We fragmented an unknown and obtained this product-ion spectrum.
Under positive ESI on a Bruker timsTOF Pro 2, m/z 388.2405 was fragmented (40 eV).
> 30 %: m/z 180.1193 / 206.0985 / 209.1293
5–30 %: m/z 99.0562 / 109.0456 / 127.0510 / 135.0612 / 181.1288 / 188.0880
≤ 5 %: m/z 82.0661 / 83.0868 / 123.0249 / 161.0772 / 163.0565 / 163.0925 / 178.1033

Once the [M+H]+ adduct is accounted for, M = 388.2405 - 1.0073 = 387.2332 Da.
Even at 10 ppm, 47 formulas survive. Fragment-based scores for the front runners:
C19H31F2N3O3 -0.3 ppm, 59%
C22H30FN3O2 +2.6 ppm, 97%
C17H31ClFN7 +4.8 ppm, 78%
C15H27F2N9O +6.6 ppm, 69%
C17H33N5O3S +7.3 ppm, 83%
Discriminating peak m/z 109.0456: C22H30FN3O2 explains as C7H6F+; C17H33N5O3S has no candidate.
C22H30FN3O2 explains the most fragment signal, so it is taken as the formula (+2.6 ppm, 9 rings plus double bonds).
Identify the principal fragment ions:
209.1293 C11H17N2O2+, loss of C11H14FN
206.0985 C12H13FNO+, loss of C10H18N2O
180.1193 C11H15FN+, loss of C11H16N2O2
127.0510 C5H7N2O2+, loss of C17H24FN
99.0562 C4H7N2O+, loss of C18H24FNO
The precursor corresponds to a C22H30FN3O2 species with structure O=C(NC1CCN(C2CCCCC2)C1=O)N1CCCC1Cc1ccc(F)cc1.
